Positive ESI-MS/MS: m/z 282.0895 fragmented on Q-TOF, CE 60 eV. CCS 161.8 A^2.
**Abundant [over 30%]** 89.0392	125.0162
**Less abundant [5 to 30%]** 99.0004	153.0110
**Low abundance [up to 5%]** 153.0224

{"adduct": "[M+H]+", "formula": "C14H16ClNO3", "smiles": "Cc1ccc(C(=O)N2CCCC(C(=O)O)C2)cc1Cl"}
